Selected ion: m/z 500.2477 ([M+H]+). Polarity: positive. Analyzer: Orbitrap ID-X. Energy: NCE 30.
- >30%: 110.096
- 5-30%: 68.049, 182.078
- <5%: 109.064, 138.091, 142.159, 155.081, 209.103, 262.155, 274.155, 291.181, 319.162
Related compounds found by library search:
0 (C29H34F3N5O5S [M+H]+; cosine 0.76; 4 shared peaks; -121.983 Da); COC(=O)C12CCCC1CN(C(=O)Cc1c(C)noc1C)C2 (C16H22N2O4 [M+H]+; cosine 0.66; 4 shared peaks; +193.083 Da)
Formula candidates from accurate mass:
C23H32F3N5O4 (-0.4 ppm), C25H39Cl2F4N (+1.7 ppm), C23H36Cl2FN7 (+2.2 ppm), C17H38Cl2F3N7O2 (-2.4 ppm); 94 CHNOPSFCl formulas within 5 ppm
Q: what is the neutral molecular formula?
C23H32F3N5O4
Give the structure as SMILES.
N1CCC(CC(C#N)NC(=O)C2C3C(CN2C(=O)C(NC(=O)C(F)(F)F)C(C)(C)C)C3(C)C)C1=O
What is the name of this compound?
Nirmatrelvir
